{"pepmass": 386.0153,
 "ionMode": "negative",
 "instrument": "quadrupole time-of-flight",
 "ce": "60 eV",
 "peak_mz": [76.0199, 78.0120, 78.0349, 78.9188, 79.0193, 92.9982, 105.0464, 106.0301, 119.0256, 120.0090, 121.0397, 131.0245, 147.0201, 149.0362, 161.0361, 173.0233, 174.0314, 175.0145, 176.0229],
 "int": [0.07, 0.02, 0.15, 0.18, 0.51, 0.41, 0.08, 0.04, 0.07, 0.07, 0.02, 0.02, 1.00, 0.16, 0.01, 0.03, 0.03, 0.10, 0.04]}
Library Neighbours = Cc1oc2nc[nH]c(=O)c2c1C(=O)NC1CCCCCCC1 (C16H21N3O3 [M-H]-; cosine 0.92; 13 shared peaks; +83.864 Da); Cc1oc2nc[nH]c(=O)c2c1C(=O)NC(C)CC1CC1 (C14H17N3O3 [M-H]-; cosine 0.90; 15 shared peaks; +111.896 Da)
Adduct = [M-H]-
Neutral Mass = 387.0219
Formula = C17H14BrN3O3
Diagnostic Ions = 78.9188 = bromide
Smiles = Cc1oc2nc[nH]c(=O)c2c1C(=O)NC1CC1c1ccc(Br)cc1
